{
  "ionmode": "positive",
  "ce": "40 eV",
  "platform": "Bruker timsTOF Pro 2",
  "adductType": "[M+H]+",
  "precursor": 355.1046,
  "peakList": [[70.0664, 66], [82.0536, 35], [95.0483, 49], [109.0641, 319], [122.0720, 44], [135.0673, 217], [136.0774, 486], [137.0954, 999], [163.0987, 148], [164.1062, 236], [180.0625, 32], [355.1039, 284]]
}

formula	C15H16F2N4O2S
smiles	Cc1cc(F)c(S(=O)(=O)Nc2cncc(N3CCCC3)n2)cc1F
